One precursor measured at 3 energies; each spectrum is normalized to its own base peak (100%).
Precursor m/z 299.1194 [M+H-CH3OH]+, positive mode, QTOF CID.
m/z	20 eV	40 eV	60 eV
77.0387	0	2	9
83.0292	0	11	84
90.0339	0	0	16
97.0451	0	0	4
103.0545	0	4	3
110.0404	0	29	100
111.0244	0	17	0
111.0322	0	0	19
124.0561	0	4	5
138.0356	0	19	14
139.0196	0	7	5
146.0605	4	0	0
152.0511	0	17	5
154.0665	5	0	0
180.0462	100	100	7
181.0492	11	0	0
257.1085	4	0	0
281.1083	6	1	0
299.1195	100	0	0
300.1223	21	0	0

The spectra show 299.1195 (C17H16FN2O2+) as the strongest signal at low energy, with 110.0404 (C6H5FN+) taking its place at high energy.
{"formula": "C18H19FN2O3", "smiles": "COC(C)c1cccc(NC(=O)c2cc(NC(C)=O)ccc2F)c1", "name": "5-acetamido-2-fluoro-N-[3-(1-methoxyethyl)phenyl]benzamide"}
